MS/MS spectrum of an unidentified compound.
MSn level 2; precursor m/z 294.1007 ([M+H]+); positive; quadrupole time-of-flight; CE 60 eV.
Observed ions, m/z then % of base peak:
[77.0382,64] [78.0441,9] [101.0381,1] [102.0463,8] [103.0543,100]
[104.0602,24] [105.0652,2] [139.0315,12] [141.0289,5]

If [M+H]+ is correct, the neutral compound is 294.1007 - 1.0073 = 293.0934 Da.
Formula: C14H16ClN3O2, +1.1 ppm, RDBE 8 (one of 38 candidates at 10 ppm).
Fragment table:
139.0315 C8H8Cl+, loss of C6H9N3O2
103.0543 C8H7+, loss of C6H10ClN3O2
102.0463 C8H6+, loss of C6H11ClN3O2
77.0382 C6H5+, loss of C8H12ClN3O2; phenyl
Annotation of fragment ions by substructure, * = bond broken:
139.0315 *C(C)c1ccc(Cl)cc1
103.0543 *c1ccc(C(*)C)cc1
102.0463 *c1ccc(C(*)C)cc1
77.0382 *c1ccc(*)cc1
Output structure n1oc(CCC(=O)NC(C)c2ccc(Cl)cc2)nc1C, formula C14H16ClN3O2.
